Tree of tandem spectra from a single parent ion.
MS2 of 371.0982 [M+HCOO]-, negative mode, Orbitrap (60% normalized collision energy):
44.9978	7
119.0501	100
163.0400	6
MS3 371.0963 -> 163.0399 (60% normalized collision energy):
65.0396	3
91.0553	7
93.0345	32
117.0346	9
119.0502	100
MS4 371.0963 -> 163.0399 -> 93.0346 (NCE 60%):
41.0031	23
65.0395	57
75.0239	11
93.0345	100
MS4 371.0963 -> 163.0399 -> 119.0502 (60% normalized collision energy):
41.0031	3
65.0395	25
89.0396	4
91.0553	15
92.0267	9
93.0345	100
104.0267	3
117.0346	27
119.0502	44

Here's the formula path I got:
C16H19O10- -(C7H12O7)-> C9H7O3- -(C3H2O2)-> C6H5O-
C16H19O10- -(C7H12O7)-> C9H7O3- -(CO2)-> C8H7O-
formula	C15H18O8
np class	Shikimates and Phenylpropanoids; Phenylpropanoids (C6-C3)
smiles	O=C(O)C=Cc1ccc(OC2OC(CO)C(O)C(O)C2O)cc1
name	4-O-beta-D-glucosyl-4-coumaric acid
